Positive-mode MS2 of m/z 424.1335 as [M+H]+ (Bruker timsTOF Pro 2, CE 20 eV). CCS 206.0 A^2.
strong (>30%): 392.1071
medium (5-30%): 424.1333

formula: C22H21N3O4S
smiles: c1ccccc1-n1nc(C(=O)Nc2sc3c(c2C(=O)OC)CCCCC3)ccc1=O
